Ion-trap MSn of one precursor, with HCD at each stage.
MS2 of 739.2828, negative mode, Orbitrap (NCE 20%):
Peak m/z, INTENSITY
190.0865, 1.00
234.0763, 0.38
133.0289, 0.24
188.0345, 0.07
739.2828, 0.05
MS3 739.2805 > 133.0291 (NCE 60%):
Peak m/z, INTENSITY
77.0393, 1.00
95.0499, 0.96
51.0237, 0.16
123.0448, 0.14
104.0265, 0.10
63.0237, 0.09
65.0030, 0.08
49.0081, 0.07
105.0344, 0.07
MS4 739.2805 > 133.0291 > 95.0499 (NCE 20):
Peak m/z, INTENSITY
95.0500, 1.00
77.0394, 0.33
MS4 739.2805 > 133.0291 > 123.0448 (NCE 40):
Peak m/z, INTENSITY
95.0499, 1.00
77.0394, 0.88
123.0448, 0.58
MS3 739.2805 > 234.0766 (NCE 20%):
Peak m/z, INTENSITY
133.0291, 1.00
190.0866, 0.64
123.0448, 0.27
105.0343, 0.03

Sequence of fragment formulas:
C37H47N4O8S2- -(C29H42N4O6S2)-> C8H5O2-
1. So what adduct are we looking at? [M-H]-
2. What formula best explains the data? C37H48N4O8S2
3. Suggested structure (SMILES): CCCCC1(CCCC)CN(c2ccccc2)c2cc(SC)c(OCC(=O)NC(C(=O)NC(CC)C(=O)O)c3ccc(O)cc3)cc2S(=O)(=O)N1
4. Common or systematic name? Odevixibat
